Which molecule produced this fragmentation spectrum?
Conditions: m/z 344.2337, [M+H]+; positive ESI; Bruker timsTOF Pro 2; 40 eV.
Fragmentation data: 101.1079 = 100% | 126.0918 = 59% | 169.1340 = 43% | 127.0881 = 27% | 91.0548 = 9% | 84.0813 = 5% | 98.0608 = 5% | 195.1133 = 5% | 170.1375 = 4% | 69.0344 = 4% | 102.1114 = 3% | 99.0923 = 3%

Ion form [M+H]+; neutral M computed as 344.2337 - 1.0073 = 343.2264.
Neutral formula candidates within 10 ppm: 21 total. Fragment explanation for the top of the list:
C20H29N3O2 +1.3 ppm, 97%
C17H30FN3O3 -2.0 ppm, 97%
C13H26FN9O +5.8 ppm, 97%
Tied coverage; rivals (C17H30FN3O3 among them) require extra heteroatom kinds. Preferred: C20H29N3O2, +1.3 ppm, RDBE 8.
Interpreting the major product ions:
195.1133 C10H15N2O2+, loss of C10H15N
169.1340 C9H17N2O+, loss of C11H13NO
127.0881 C6H11N2O+, loss of C14H19NO
126.0918 C7H12NO+, loss of C13H18N2O
101.1079 C5H13N2+, loss of C15H17NO2
98.0608 C5H8NO+, loss of C15H22N2O
91.0548 C7H7+, loss of C13H23N3O2; benzyl/tropylium
84.0813 C5H10N+, loss of C15H20N2O2
69.0344 C4H5O+, loss of C16H25N3O
So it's CCC(Cc1ccccc1)NC(=O)N1CCCN(C(=O)C2CC2)CC1, which fits C20H29N3O2.
